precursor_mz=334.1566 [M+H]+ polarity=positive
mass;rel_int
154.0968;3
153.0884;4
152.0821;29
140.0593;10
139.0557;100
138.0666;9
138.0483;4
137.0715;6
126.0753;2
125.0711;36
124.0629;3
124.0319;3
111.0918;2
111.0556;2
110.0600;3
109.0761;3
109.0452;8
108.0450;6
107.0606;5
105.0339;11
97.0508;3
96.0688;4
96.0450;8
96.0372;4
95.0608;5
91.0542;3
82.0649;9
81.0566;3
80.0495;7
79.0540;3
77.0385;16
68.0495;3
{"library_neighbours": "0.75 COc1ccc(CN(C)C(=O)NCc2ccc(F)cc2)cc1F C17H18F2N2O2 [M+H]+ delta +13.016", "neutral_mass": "333.1489", "formula": "C17H20FN3O3", "fragments": "152.0821 C7H10N3O+; 139.0557 C8H8FO+; 125.0711 C6H9N2O+", "smiles": "COc1ccc(CCC(=O)N2CCc3c(O)nn(C)c3C2)cc1F", "instrument": "Bruker timsTOF Pro 2", "collision_energy": "60 eV", "ccs": "165.9"}
